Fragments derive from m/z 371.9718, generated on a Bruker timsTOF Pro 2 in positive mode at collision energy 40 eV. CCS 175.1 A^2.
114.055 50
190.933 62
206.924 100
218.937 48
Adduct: [M+H]+
Neutral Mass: 370.9638
Formula: C11H12BrF2NO4S
Smiles: O=S(=O)(c1cc(Br)c(F)cc1F)N1CCOC(CO)C1
